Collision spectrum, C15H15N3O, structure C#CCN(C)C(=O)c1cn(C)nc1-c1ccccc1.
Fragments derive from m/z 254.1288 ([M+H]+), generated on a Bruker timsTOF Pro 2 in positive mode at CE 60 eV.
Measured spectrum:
peak_list = {77.039: (999, "C6H5+"), 89.039: 686, 102.035: 242, 115.042: 272, 116.050: 950, 128.062: 456, 142.053: (634, "C9H6N2+"), 144.045: 304}
CCS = 157.8
